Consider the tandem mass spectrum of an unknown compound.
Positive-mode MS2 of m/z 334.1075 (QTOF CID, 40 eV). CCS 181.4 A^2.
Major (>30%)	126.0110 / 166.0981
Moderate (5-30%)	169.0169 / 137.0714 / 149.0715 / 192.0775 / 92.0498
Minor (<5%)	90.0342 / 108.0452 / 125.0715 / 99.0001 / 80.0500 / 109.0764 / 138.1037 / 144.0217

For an [M+H]+ ion, the uncharged species has mass 334.1075 - 1.0073 = 333.1002 Da.
Of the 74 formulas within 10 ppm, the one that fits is C15H16ClN5O2 (+2.9 ppm, RDBE 10).
Working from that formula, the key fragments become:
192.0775 C9H10N3O2+, loss of C6H7ClN2
169.0169 C7H6ClN2O+, loss of C8H11N3O
166.0981 C8H12N3O+, loss of C7H5ClN2O
149.0715 C8H9N2O+, loss of C7H8ClN3O
137.0714 C7H9N2O+, loss of C8H8ClN3O
126.0110 C6H5ClN+, loss of C9H12N4O2
92.0498 C6H6N+, loss of C9H11ClN4O2
Which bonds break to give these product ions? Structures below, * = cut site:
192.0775 *C(=O)N1CCc2c(ncn(C)c2=O)C1
169.0169 *C(=O)NCc1ccc(Cl)cn1
166.0981 *N1CCc2c(ncn(C)c2=O)C1
149.0715 *CCc1c(C*)ncn(C)c1=O
This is N-[(5-chloropyridin-2-yl)methyl]-3-methyl-4-oxo-3H,4H,5H,6H,7H,8H-pyrido[3,4-d]pyrimidine-7-carboxamide (C15H16ClN5O2): c1nc(CNC(=O)N2CCc3c(ncn(C)c3=O)C2)ccc1Cl
